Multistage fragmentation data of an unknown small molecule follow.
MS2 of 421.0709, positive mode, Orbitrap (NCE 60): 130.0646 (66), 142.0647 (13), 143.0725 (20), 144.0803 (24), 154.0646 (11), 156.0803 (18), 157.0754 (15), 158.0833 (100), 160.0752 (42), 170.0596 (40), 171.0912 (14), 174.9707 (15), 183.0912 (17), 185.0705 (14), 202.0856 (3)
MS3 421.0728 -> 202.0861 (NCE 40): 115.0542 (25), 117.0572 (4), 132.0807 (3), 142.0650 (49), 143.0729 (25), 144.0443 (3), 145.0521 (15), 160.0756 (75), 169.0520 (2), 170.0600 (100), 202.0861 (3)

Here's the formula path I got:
C20H19Cl2N2O4+ -(C8H7Cl2NO2)-> C12H12NO2+
Q: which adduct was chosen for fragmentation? [M+H]+
Anyone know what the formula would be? C20H18Cl2N2O4
Compound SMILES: COC(=O)C(Cc1c[nH]c2ccccc12)NC(=O)COc1ccc(Cl)cc1Cl
